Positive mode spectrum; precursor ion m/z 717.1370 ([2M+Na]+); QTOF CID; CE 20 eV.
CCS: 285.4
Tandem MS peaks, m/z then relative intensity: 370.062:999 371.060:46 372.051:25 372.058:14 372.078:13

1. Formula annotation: C19H13N3O2S
2. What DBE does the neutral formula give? 15
